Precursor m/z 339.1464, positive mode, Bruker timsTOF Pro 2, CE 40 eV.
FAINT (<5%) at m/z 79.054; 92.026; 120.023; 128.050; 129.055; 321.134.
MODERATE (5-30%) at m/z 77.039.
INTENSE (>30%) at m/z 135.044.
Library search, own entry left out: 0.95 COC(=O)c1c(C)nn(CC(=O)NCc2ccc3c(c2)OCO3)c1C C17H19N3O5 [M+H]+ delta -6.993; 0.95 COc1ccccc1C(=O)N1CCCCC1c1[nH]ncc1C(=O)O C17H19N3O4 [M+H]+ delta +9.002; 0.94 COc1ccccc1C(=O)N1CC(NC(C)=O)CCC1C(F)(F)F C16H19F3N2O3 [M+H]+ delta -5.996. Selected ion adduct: [M+H]+. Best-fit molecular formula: C18H18N4O3. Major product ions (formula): 135.044 C8H7O2+; 77.039 C6H5+. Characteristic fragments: 135.044 = methylenedioxybenzyl or methoxybenzoyl, 77.039 = phenyl. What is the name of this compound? 2-methoxy-N-{3-[2-(1H-1,2,4-triazol-1-yl)ethoxy]phenyl}benzamide. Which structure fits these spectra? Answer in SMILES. COc1ccccc1C(=O)Nc1cccc(OCCn2cncn2)c1.
